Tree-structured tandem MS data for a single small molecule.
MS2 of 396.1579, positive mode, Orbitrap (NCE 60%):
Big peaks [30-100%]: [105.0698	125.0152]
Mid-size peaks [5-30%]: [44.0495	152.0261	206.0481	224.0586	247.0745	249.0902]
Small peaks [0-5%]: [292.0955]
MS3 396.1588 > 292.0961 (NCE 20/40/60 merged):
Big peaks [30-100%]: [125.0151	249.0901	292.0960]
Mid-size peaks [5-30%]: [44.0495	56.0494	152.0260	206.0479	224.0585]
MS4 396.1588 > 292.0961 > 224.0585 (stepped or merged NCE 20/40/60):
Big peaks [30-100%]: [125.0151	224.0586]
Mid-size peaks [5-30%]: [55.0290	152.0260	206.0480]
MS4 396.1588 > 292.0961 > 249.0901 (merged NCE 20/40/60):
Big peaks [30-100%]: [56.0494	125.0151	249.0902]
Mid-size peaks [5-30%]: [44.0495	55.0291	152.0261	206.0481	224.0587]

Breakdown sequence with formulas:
C21H23ClN5O+ -(C8H8)-> C13H15ClN5O+ -(CHNO)-> C12H14ClN4+
What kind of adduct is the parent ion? [M+H]+
Predicted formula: C21H22ClN5O
Q: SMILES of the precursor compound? Clc1ccccc1Cc1nnc2n1CCN(C(=O)NC(C)c1ccccc1)C2
